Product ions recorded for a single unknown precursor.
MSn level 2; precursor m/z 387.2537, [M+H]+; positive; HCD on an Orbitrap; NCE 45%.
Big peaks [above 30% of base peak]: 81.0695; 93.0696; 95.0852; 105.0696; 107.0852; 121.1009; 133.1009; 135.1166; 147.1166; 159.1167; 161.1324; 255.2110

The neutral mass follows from [M+H]+ as 387.2537 - 1.0073 = 386.2464 Da.
Accurate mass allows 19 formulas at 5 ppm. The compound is C24H34O4 (+1.8 ppm, 8 rings plus double bonds).
Main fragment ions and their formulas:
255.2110 C19H27+, loss of C5H8O4
161.1324 C12H17+, loss of C12H18O4
159.1167 C12H15+, loss of C12H20O4
147.1166 C11H15+, loss of C13H20O4
107.0852 C8H11+, loss of C16H24O4
105.0696 C8H9+, loss of C16H26O4
81.0695 C6H9+, loss of C18H26O4
NP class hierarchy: Terpenoids; Steroids; Bufadienolides
Usual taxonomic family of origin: Bufonidae
Identified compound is bufalin; C24H34O4; CC12CCC(O)CC1CCC1C2CCC2(C)C(c3ccc(=O)oc3)CCC12O
